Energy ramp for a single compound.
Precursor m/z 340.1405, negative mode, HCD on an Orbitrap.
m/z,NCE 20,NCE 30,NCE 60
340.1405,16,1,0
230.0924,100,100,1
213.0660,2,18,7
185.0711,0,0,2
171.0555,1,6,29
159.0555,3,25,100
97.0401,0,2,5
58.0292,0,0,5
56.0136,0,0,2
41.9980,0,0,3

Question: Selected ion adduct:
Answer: [M-H]-
Question: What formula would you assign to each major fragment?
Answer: 230.0924 C12H12N3O2-; 213.0660 C12H9N2O2-
Question: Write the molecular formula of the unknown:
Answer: C17H19N5O3
Question: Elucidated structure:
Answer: c12ccccc1c(=O)nc(CCCC(=O)NCCc1nc(C)no1)[nH]2
